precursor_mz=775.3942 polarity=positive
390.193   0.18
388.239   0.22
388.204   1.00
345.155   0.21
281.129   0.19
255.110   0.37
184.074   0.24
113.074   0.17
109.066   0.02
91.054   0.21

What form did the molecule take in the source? [2M+H]+. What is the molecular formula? C24H25N3O2. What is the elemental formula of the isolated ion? C48H51N6O4+. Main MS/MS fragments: 281.129 C17H17N2O2+; 184.074 C12H10NO+; 91.054 C7H7+. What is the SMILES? O=C(c1nc(-c2ccccc2)oc1C1CC1)N1CCN(Cc2ccccc2)CC1. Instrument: Bruker timsTOF Pro 2. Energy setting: 60 eV. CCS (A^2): 290.4.
